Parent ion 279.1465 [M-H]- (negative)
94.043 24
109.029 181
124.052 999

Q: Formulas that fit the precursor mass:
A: C13H20N4O3 (+0.8 ppm), C8H21ClN8O (+3.9 ppm), C11H25N2O4P (-5.1 ppm); 12 CHNOPSFCl formulas within 10 ppm
Q: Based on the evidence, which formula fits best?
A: C13H20N4O3
Q: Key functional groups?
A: methoxy; urea; pyrimidine
Q: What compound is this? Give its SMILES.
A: COc1nccc(NC(=O)NC2CCOC(C)(C)C2)n1
Q: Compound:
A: 1-(2,2-dimethyloxan-4-yl)-3-(2-methoxypyrimidin-4-yl)urea
Q: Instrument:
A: Bruker timsTOF Pro 2
Q: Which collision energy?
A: 40 eV
Q: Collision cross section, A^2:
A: 172.1
